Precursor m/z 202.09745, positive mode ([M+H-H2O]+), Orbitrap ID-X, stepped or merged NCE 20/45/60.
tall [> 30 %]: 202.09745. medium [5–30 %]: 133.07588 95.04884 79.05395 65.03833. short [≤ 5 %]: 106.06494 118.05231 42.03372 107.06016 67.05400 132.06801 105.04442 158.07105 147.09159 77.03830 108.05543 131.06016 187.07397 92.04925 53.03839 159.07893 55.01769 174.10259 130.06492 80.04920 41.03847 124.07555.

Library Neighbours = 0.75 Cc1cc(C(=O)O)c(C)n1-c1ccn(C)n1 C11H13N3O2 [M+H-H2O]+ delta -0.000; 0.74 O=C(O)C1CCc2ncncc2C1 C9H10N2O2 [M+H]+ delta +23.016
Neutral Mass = 219.1008
Formula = C11H13N3O2
Fragments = 106.06494 C7H8N+; 79.05395 C6H7+
Rdbe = 7
Smiles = Cc1cc(C(=O)O)c(C)n1-c1cnn(C)c1
